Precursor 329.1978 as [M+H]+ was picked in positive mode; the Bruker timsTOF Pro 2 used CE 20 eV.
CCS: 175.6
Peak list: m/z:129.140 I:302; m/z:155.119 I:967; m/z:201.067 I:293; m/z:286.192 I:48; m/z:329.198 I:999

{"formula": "C18H24N4O2", "smiles": "Cc1noc(-c2ccccc2)c1NC(=O)N1CCC(CN(C)C)C1"}
